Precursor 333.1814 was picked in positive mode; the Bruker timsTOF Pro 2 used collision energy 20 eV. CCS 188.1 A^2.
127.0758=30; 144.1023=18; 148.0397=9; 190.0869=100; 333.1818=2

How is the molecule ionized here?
[M+H]+
Which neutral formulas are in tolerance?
C18H24N2O4 (+1.6 ppm), C12H25N6O3P (+4.7 ppm), C18H24F4O (-6.6 ppm), C8H23ClF2N10 (-6.8 ppm), C14H20N8O2 (+9.6 ppm); 34 CHNOPSFCl formulas within 10 ppm
What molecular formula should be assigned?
C18H24N2O4
Molecular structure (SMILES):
CC(C)C(NC(=O)CCC1CCCO1)c1ccc2[nH]c(=O)oc2c1
Identify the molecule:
N-[2-methyl-1-(2-oxo-2,3-dihydro-1,3-benzoxazol-6-yl)propyl]-3-(oxolan-2-yl)propanamide
